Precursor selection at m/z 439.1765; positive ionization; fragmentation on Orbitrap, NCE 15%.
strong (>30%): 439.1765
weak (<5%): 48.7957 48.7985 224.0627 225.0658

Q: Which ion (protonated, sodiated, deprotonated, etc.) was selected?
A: [M+H]+
Q: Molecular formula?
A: C26H22N4O3
Q: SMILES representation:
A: Cc1noc(C)c1-c1cnc2c(-c3ccc(C(=O)O)cc3)cn(C(C)c3ccccn3)c2c1
